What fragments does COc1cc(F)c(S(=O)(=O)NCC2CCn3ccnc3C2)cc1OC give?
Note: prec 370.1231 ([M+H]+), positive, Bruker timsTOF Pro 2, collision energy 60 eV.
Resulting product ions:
**large** 121.077
**medium** 354.093 [C15H17FN3O4S+], 135.093, 150.103, 119.061, 143.051 [C7H8FO2+], 83.062 [C4H7N2+]
**small** 106.053
